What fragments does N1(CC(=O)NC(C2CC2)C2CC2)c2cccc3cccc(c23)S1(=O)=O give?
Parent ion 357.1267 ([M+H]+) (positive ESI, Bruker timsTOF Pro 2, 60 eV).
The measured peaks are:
BEGIN PEAKS
> 67.0547 0.07
> 77.0391 0.04
> 93.0709 0.03
> 95.0864 0.05
> 115.0547 0.02
> 126.0471 0.02
> 127.0553 1.00
> 154.0662 0.26
> 170.0603 0.02
> 172.0221 0.06
> 173.0302 0.13
> 218.0277 0.03
END PEAKS
CCS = 180.7
